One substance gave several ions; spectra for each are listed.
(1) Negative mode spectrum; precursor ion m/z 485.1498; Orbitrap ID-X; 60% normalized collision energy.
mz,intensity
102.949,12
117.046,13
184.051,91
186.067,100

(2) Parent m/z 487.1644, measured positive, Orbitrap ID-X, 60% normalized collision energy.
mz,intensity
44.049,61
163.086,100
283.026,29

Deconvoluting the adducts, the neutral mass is 486.1571 from 485.1498 as [M-H]-, 486.1571 from 487.1644 as [M+H]+.
Anyone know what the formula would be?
C26H23ClN6O2
MS2 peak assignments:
from the [M+H]+ precursor, 44.049 C2H6N+
Putative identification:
Wander
What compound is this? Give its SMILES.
c1cc(C2=NCCN2)ccc1NC(=O)c1ccc(C(=O)Nc2ccc(C3=NCCN3)cc2)c(Cl)c1
